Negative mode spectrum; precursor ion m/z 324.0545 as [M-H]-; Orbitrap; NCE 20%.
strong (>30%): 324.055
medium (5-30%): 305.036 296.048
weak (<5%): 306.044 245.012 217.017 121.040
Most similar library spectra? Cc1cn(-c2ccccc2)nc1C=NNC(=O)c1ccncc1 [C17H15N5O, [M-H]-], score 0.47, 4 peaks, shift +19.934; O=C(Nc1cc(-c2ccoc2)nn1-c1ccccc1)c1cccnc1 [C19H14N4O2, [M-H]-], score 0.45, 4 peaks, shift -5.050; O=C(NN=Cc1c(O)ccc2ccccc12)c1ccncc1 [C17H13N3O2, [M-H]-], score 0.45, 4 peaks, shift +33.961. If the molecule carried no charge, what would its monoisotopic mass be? 325.0618. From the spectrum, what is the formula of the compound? C17H12ClN3O2. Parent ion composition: C17H11ClN3O2-. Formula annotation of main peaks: 121.040 C6H5N2O-. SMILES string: O=C(NN=Cc1ccc(-c2ccc(Cl)cc2)o1)c1cccnc1.
